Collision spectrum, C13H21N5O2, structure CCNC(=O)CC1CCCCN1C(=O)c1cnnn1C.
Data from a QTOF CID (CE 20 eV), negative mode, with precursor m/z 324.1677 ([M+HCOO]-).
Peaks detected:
tall [>30%]: 195.1138
medium [5-30%]: 82.0407,124.0756
CCS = 185.2
